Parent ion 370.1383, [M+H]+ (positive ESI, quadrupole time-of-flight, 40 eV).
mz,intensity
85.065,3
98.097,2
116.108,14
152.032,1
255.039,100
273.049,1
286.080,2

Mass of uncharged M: 369.1300. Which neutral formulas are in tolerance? C19H22ClF2NO2 (+0.8 ppm), C17H18F3N3O3 (+2.7 ppm), C12H24F4NO5P (-4.9 ppm), C12H16F5N7O (-7.1 ppm), C22H18F3NO (-8.2 ppm); 92 CHNOPSFCl formulas within 10 ppm. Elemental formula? C17H18F3N3O3. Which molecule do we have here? 4-hydroxy-N-methyl-N-{[(2S)-oxolan-2-yl]methyl}-1-[2-(trifluoromethyl)phenyl]-1H-pyrazole-3-carboxamide. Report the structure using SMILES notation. c1cccc(C(F)(F)F)c1-n1cc(O)c(C(=O)N(C)CC2CCCO2)n1.
